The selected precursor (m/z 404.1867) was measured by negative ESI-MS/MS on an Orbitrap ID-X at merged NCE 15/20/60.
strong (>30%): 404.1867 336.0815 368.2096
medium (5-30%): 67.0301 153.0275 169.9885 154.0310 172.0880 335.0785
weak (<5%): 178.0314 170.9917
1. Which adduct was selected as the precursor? [M+Cl]-
2. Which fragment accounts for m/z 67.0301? C3H3N2-
3. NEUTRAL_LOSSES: ClH (hydrogen chloride) to 368.2096
4. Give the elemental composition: C20H27N5O2
5. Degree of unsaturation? 10
6. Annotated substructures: amide, pyridine, imidazole
7. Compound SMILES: CC(CC(=O)NCc1cccnc1-n1ccnc1)NC(=O)C1CCCCC1
